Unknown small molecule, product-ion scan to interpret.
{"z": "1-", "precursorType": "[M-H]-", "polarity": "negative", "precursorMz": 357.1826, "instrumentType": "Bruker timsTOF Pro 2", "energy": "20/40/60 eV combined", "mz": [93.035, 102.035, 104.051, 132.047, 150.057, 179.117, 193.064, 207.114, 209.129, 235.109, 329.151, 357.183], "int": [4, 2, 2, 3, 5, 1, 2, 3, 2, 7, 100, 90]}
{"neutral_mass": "358.1893", "precursor_ion": "C20H25N2O4-", "fragments": "329.151 C18H21N2O4-; 235.109 C12H15N2O3-; 150.057 C8H8NO2-; 93.035 C6H5O-", "neutral_losses": "C2H4 (ethylene) to 329.151", "formula": "C20H26N2O4", "rdbe": "9", "groups": "amide; benzene ring", "smiles": "CCOc1ccccc1C(=O)NCC(=O)NC1C2CCOC2C12CCC2"}
